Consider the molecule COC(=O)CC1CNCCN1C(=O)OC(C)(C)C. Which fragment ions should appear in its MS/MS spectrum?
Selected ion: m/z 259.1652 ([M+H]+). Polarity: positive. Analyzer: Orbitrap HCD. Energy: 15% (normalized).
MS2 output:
57.0698	2
85.0760	10
159.1128	100
203.1028	69
259.1656	2
